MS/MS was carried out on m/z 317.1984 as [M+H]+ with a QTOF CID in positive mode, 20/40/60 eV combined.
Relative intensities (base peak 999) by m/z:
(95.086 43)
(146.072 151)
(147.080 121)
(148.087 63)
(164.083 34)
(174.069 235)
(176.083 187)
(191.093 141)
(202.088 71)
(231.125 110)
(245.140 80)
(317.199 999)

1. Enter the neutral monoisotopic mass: 316.1899
2. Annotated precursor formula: C17H25N4O2+
3. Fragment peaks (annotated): 245.140 C13H17N4O+, 231.125 C12H15N4O+, 191.093 C9H11N4O+, 176.083 C9H10N3O+, 146.072 C8H8N3+
4. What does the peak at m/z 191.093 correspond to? C9H11N4O+
5. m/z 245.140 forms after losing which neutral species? C4H8O
6. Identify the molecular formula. C17H24N4O2
7. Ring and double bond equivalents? 8
8. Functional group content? amide; methoxy; pyridine; pyrazole
9. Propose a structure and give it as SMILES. COC1C(C)C(NC(=O)c2cnc3c(c2)c(C)nn3C)C1(C)C
